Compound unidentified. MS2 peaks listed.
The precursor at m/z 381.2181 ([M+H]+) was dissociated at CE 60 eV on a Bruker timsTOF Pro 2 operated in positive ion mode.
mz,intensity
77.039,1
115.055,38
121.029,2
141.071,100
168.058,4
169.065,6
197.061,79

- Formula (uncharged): C23H28N2O3
- Which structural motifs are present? amide, tertiary amine, benzene ring, piperazine
- What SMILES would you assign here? c1cc(Oc2ccccc2)ccc1C(=O)N1CCN(CC2CCOCC2)CC1
- Proper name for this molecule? 1-[(oxan-4-yl)methyl]-4-(4-phenoxybenzoyl)piperazine
